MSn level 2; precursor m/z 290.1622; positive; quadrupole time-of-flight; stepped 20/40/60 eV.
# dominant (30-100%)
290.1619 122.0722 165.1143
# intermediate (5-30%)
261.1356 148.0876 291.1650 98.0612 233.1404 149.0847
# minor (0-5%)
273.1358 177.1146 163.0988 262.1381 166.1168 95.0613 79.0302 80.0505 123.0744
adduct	[M+H]+
formula	C14H19N5O2
smiles	O=C1CCC(C(=O)N2CCN(c3ncccn3)CC2)CN1
